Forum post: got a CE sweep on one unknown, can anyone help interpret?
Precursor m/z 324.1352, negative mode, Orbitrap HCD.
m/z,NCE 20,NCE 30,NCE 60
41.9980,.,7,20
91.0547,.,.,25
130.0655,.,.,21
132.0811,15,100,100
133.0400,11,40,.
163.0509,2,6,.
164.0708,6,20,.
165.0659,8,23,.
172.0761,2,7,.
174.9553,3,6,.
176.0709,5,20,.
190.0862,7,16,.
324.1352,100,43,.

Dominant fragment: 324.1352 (C18H18N3O3-) at low energy, 132.0811 (C9H10N-) at high energy.
{"adduct": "[M-H]-", "fragments": "190.0862 C11H12NO2-, 176.0709 C10H10NO2-, 164.0708 C9H10NO2-, 133.0400 C7H5N2O-, 132.0811 C9H10N-, 130.0655 C9H8N-, 91.0547 C7H7-, 41.9980 CNO-", "formula": "C18H19N3O3", "smiles": "O=C(NCc1ccccn1)C1COCC(=O)N1Cc1ccccc1"}
